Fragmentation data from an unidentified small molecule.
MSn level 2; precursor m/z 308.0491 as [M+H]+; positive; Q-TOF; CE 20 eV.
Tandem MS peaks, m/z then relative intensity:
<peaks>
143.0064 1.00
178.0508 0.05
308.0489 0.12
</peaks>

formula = C15H11ClFNO3
smiles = O=C1COc2cccc(OCc3cccc(F)c3Cl)c2N1
name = 5-[(2-chloro-3-fluorophenyl)methoxy]-3,4-dihydro-2H-1,4-benzoxazin-3-one
